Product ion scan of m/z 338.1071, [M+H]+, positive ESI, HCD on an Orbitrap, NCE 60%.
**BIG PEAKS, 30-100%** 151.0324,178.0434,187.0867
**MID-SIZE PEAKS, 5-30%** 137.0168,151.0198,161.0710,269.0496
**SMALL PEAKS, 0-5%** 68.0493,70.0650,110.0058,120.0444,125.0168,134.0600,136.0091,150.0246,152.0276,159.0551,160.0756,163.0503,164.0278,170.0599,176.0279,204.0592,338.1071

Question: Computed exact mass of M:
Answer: 337.0997
Question: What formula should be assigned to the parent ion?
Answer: C17H16N5OS+
Question: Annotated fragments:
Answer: 187.0867 C11H11N2O+; 178.0434 C8H8N3S+; 161.0710 C9H9N2O+; 152.0276 C6H6N3S+; 151.0198 C6H5N3S+; 137.0168 C6H5N2S+
Question: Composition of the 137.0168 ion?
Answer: C6H5N2S+
Question: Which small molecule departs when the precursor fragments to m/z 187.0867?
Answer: C6H5N3S
Question: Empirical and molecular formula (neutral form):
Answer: C17H15N5OS
Question: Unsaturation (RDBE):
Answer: 13
Question: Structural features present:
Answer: aniline nitrogen, benzene ring, pyridine, piperazine, thiazole
Question: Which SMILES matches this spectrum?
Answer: c1ccc2oc(N3CCN(c4nc5cnccc5s4)CC3)nc2c1
